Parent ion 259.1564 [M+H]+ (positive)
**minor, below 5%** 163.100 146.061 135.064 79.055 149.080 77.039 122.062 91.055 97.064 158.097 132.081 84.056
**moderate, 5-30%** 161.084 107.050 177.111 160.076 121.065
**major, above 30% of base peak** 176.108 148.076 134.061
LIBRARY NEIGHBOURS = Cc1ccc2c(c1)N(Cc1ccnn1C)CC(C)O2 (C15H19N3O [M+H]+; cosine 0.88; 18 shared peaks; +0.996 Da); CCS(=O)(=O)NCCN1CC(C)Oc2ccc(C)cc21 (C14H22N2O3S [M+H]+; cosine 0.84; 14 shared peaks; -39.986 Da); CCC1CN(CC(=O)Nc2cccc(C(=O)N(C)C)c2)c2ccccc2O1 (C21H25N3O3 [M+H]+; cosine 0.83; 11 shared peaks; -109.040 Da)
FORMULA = C14H18N4O
FRAGMENTS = 176.108 C11H14NO+, 160.076 C10H10NO+, 148.076 C9H10NO+, 134.061 C8H8NO+, 107.050 C7H7O+
SMILES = Cc1ccc2c(c1)OC(C)CN2Cc1cnnn1C
NAME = 2,7-dimethyl-4-[(1-methyl-1H-1,2,3-triazol-5-yl)methyl]-3,4-dihydro-2H-1,4-benzoxazine
INSTRUMENT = Bruker timsTOF Pro 2
COLLISION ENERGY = 40 eV
CCS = 163.3
